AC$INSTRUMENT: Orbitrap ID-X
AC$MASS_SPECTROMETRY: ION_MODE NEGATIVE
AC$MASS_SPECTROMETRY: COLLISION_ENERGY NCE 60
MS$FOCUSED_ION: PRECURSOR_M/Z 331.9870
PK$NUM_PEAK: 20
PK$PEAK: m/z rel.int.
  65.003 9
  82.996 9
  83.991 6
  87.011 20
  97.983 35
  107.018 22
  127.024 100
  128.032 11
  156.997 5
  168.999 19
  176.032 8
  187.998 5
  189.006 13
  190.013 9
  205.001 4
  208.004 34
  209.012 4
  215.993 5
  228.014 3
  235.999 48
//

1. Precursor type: [M-H]-
2. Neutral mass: 332.9941
3. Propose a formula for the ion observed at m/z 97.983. C4H2OS-
4. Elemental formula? C12H9F2NO4S2
5. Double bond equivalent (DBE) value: 8
6. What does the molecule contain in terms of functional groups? ester, methoxy, aniline nitrogen, sulfonamide, benzene ring, thiophene, aryl fluoride
7. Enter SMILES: Fc1ccc(F)cc1NS(=O)(=O)c1ccsc1C(=O)OC
